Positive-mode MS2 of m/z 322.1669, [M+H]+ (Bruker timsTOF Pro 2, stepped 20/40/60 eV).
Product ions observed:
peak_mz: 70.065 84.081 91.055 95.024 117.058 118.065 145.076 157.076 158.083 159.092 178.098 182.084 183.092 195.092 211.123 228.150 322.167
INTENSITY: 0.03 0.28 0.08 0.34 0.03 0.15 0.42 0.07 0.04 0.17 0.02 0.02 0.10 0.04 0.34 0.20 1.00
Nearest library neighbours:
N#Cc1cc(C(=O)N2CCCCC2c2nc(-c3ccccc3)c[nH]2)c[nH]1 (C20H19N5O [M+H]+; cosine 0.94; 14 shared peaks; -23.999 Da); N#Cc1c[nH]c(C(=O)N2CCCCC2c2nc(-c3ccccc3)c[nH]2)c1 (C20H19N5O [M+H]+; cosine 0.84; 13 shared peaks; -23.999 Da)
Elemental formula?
C18H19N5O
Annotate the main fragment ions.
211.123 C14H15N2+; 145.076 C9H9N2+; 95.024 C4H3N2O+
Which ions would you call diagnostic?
84.081 = tetrahydropyridinium (piperidine type)
Canonical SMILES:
c1n[nH]cc1C(=O)N1CCCCC1c1nc(-c2ccccc2)c[nH]1
